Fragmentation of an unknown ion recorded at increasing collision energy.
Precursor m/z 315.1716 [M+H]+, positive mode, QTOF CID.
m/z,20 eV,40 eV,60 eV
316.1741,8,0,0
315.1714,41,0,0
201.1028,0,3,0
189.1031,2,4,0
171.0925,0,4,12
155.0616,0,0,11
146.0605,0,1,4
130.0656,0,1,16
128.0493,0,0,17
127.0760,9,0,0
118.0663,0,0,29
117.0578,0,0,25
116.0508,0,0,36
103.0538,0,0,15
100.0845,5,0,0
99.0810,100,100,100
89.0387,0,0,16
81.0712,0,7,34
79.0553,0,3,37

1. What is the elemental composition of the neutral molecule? C18H22N2O3
2. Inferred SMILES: CC1(C(=O)N2CCOC(c3cccc(C#N)c3)C2)CCCOC1
